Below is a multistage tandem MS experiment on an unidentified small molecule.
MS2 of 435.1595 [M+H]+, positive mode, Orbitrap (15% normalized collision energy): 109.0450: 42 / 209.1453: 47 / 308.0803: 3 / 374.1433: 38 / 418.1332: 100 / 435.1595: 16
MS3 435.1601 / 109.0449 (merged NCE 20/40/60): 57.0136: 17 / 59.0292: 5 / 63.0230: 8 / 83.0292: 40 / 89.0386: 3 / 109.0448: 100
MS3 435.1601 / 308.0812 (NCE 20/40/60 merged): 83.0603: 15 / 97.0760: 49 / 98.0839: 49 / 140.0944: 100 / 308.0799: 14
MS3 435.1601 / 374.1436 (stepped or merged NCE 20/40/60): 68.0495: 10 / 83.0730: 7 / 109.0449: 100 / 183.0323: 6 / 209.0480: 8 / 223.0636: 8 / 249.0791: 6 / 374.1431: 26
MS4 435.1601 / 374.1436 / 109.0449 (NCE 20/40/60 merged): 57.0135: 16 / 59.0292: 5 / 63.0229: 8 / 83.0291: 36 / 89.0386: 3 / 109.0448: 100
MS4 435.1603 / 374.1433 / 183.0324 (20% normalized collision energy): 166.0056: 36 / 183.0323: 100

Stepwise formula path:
C21H25ClFN4O3+, minus C14H19ClN4O3 gives C7H6F+
C21H25ClFN4O3+, minus CH3NO2 gives C20H22ClFN3O+, minus C13H16ClN3O gives C7H6F+
C21H25ClFN4O3+, minus CH3NO2 gives C20H22ClFN3O+, minus C12H14FN gives C8H8ClN2O+
FORMULA: C21H24ClFN4O3
CLASS: Benzenoids > Benzene and substituted derivatives > N-phenylureas
SMILES: CC1CN(Cc2ccc(F)cc2)CCN1C(=O)COc1ccc(Cl)cc1NC(N)=O
